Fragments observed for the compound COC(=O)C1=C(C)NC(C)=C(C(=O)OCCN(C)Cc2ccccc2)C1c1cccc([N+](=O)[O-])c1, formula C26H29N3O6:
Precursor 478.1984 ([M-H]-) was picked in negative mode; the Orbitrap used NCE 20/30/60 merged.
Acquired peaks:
MZ  RelativeIntensity  ion
478.197  55  C26H28N3O6-
355.165  31  C20H23N2O4-
313.082  21  C16H13N2O5-
295.071  10  C16H11N2O4-
268.060  8  C15H10NO4-
224.071  17  C14H10NO2-
208.060  10  C10H10NO4-
140.035  7
122.024  100  C6H4NO2-
92.026  48
61.988  30
45.993  82  NO2-
